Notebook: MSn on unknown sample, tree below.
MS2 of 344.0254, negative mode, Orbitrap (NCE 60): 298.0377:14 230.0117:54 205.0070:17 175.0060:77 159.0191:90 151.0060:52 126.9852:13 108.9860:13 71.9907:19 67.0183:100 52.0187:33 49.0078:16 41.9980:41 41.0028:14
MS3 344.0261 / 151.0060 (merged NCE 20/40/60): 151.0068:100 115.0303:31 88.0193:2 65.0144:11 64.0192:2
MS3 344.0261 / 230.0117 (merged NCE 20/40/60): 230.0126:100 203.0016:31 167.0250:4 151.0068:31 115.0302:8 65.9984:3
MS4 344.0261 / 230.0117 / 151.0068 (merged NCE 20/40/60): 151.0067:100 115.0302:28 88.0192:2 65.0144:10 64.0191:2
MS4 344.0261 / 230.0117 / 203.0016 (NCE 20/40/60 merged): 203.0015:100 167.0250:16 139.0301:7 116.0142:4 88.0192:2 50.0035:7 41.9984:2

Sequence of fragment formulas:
C16H11ClN3O2S-, minus C5H6OS gives C11H5ClN3O-, minus CHN gives C10H4ClN2O-
{"adduct": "[M-H]-", "formula": "C16H12ClN3O2S", "smiles": "O=C(Nc1c2c(nn1-c1cccc(Cl)c1)CSC2)c1ccco1"}
